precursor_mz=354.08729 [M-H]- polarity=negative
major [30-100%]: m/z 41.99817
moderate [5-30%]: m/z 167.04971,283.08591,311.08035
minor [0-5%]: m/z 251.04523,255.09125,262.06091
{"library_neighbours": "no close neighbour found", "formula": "C21H13N3O3", "neutral_losses": "CHNO (isocyanic acid) to 311.08035", "class": "Diazanaphthalenes / Benzodiazines", "smiles": "O=C1Nc2ccccc2-c2nc3ccccc3c(=O)n2-c2c(O)cccc21", "instrument": "Orbitrap ID-X", "collision_energy": "60% (normalized)"}
